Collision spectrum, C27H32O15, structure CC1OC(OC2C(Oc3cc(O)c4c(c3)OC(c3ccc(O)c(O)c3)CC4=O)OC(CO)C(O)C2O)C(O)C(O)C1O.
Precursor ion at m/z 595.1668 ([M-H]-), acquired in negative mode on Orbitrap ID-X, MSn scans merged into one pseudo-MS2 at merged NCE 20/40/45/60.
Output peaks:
41.0031[37] <C2HO->
65.0032[44] <C4HO->
83.0138[13] <C4H3O2->
89.0397[7] <C7H5->
107.0138[30] <C6H3O2->
125.0244[9] <C6H5O3->
134.0374[27] <C8H6O2->
135.0451[100] <C8H7O2->
151.0035[43] <C7H3O4->
205.0143[9] <C10H5O5->
235.0248[17] <C11H7O6->
287.0562[9] <C15H11O6->
